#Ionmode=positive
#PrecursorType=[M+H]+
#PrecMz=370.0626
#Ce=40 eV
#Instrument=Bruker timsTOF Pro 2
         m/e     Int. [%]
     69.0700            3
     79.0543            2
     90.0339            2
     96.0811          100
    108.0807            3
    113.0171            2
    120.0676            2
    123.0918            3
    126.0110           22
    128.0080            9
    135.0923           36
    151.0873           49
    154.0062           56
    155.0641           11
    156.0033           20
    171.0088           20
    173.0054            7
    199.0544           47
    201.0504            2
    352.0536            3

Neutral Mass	369.0550
Precursor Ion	C15H17ClN3O4S+
Fragments	352.0536 C15H15ClN3O3S+, 199.0544 C8H11N2O2S+, 155.0641 C7H11N2S+, 154.0062 C7H5ClNO+, 135.0923 C8H11N2+, 126.0110 C6H5ClN+, 123.0918 C7H11N2+, 69.0700 C5H9+
Neutral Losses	H2O (water) to 352.0536
Formula	C15H16ClN3O4S
Rdbe	9
Groups	carboxylic acid, aniline nitrogen, sulfonamide, benzene ring, imidazole, aryl chloride
Smiles	CC1CCCc2nc(S(=O)(=O)Nc3ccc(Cl)c(C(=O)O)c3)cn21
